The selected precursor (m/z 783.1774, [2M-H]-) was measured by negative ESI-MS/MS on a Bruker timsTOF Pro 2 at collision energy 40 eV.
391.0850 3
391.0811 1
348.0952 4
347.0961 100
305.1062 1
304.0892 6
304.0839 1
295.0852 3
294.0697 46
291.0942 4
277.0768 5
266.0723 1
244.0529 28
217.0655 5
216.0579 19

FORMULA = C20H13FN4O4
SMILES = O=C1CCC2(C(=O)O)N1c1cc(F)ccc1-c1nc(=O)c(-c3ccccc3)nn12
